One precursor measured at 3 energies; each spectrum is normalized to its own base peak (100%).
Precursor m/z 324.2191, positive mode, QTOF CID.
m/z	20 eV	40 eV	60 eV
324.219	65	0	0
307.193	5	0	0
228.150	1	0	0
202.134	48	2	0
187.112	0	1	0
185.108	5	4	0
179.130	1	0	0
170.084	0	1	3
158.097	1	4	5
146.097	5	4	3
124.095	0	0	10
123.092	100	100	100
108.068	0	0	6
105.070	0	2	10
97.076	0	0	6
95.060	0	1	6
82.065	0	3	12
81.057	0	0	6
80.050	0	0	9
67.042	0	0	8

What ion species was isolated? [M+H]+. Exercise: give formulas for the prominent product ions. 202.134 C12H16N3+; 123.092 C7H11N2+; 105.070 C8H9+. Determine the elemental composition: C19H25N5. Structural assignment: Cc1ccc(C)c(-n2ncc(NC(C)c3cc(C)n(C)n3)c2C)c1.
